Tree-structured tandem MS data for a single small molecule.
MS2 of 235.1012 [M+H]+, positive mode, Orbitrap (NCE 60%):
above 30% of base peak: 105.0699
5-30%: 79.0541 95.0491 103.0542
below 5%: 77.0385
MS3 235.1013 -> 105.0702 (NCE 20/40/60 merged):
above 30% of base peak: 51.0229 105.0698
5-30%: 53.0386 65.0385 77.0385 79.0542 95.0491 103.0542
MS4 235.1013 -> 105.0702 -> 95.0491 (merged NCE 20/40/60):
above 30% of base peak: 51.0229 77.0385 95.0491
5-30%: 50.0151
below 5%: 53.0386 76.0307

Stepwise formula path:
C11H15N4S+ -(C3H6N4S)-> C8H9+
formula: C11H14N4S
smiles: CSc1n[nH]c(NCc2cccc(C)c2)n1
